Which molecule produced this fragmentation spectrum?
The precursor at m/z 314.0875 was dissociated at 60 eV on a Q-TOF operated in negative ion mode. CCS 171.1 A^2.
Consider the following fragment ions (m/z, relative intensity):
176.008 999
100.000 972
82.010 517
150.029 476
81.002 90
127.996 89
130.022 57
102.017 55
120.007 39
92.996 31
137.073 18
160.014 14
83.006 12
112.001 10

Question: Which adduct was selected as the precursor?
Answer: [M-H]-
Question: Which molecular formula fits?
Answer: C12H12F3N5O2
Question: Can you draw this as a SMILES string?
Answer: Cc1nn(C)c(=O)c(C(=O)Nc2cc(C(F)(F)F)n[nH]2)c1C
